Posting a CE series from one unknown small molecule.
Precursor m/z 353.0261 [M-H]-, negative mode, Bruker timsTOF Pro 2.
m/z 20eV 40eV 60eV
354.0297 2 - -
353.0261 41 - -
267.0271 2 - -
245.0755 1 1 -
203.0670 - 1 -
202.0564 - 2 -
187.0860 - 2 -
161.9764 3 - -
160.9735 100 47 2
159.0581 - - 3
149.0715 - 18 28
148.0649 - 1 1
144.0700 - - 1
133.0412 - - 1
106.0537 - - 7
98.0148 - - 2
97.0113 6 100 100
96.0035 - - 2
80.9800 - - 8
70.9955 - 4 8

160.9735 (C5H5O2S2-) rules the low-energy spectrum, and 97.0113 (C5H5S-) rules the high-energy one.
fragments: 160.9735 C5H5O2S2-; 149.0715 C8H9N2O-; 97.0113 C5H5S-
formula: C14H14N2O5S2
name: 5-[(4-acetamidophenyl)sulfamoyl]-3-methylthiophene-2-carboxylic acid
smiles: N(C(C)=O)c1ccc(NS(=O)(=O)c2cc(C)c(C(=O)O)s2)cc1
